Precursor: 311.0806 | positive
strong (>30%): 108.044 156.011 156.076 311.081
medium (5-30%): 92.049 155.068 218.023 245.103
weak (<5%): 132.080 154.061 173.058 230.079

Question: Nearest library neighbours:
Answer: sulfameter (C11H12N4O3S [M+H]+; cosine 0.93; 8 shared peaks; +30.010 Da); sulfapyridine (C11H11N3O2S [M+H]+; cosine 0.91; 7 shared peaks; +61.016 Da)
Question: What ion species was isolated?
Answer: [M+H]+
Question: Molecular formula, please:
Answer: C12H14N4O4S
Question: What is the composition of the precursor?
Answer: C12H15N4O4S+
Question: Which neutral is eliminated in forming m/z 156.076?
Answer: C6H5NO2S
Question: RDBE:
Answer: 8
Question: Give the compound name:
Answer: sulfadimethoxine
Question: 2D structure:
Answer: COc1cc(NS(=O)(=O)c2ccc(N)cc2)nc(OC)n1
Question: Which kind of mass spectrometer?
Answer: Orbitrap ID-X
Question: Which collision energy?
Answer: 30% (normalized)
